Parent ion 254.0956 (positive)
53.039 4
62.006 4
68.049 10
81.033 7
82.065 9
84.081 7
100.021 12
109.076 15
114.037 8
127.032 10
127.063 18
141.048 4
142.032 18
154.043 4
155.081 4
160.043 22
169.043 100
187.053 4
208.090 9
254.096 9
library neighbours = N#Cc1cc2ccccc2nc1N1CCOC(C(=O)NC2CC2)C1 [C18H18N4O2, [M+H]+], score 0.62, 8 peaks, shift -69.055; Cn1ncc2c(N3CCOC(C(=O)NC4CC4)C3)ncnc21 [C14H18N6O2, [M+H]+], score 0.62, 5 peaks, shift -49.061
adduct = [M+H]+
formula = C11H15N3O2S
fragments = 208.090 C10H14N3S+, 127.063 C6H9NO2+, 127.032 C5H7N2S+, 84.081 C5H10N+, 82.065 C5H8N+, 81.033 C5H5O+, 68.049 C4H6N+, 53.039 C4H5+
diagnostic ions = 84.081 = tetrahydropyridinium (piperidine type)
rdbe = 6
smiles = O=C(O)C1CCCN(c2nc(C3CC3)ns2)C1
instrument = Orbitrap ID-X
collision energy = NCE 45%
